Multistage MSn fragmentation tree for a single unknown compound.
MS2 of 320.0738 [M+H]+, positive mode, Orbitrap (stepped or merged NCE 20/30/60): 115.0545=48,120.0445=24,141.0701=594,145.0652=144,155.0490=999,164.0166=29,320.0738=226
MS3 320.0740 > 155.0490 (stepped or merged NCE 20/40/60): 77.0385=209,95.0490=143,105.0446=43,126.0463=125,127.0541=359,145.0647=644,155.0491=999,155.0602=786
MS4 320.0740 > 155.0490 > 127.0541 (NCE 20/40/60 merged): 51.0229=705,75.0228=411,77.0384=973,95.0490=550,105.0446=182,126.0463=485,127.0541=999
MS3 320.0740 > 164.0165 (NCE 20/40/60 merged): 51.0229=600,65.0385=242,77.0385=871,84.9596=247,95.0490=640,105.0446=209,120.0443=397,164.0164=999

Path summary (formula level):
C19H14NO2S+ -(C8H7NOS)-> C11H7O+ -(CO)-> C10H7+
C19H14NO2S+ -(C11H8O)-> C8H6NOS+
Question: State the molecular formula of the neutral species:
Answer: C19H13NO2S
Question: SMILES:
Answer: O=C(CSc1nc2ccccc2o1)c1ccc2ccccc2c1
